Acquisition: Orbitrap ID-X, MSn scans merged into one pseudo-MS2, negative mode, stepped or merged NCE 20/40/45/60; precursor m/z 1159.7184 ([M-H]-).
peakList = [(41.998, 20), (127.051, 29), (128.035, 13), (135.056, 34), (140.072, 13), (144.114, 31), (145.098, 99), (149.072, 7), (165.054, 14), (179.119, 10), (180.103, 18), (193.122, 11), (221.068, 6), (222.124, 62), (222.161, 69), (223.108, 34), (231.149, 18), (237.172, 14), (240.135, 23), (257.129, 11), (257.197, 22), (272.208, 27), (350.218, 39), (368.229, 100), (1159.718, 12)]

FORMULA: C55H96N14O13
FRAGMENTS: 257.129 C15H17N2O2-, 240.135 C11H18N3O3-, 145.098 C6H13N2O2-, 144.114 C6H14N3O-, 135.056 C7H7N2O-, 41.998 CNO-
NAME: Gap19
SMILES: CCC(C)C(NC(=O)C(CCC(=O)O)NC(=O)C(NC(=O)C(CCC(N)=O)NC(=O)C(N)CCCCN)C(C)CC)C(=O)NC(CCCCN)C(=O)NC(CCCCN)C(=O)NC(Cc1ccccc1)C(=O)NC(CCCCN)C(=O)O
